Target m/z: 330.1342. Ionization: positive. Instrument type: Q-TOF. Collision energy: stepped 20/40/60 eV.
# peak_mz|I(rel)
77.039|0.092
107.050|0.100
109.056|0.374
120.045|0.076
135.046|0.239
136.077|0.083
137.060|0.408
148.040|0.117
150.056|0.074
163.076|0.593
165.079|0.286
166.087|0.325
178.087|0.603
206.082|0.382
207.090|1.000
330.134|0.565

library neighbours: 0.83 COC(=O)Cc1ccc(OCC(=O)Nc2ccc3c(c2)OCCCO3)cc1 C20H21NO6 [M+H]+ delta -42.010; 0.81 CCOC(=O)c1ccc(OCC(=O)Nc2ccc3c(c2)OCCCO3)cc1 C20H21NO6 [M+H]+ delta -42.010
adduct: [M+H]+
formula: C18H19NO5
precursor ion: C18H20NO5+
smiles: COc1ccc(OCC(=O)Nc2ccc3c(c2)OCCCO3)cc1
